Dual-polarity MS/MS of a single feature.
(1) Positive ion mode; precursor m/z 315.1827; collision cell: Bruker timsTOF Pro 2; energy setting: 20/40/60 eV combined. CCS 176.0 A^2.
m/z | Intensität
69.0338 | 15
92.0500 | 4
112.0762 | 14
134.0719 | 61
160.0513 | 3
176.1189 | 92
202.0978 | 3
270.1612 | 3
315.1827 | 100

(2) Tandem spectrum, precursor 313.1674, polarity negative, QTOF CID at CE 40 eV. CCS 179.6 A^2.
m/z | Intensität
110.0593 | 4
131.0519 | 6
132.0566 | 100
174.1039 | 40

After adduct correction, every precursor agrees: 314.1754 from 315.1827 as [M+H]+, 314.1747 from 313.1674 as [M-H]-.
Formula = C17H22N4O2
Fragments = from the [M+H]+ precursor, 176.1189 C10H14N3+, 134.0719 C7H8N3+, 112.0762 C6H10NO+, 92.0500 C6H6N+, 69.0338 C4H5O+
Smiles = CCCn1c(NC(=O)C2CC(C)CC(=O)N2)nc2ccccc21
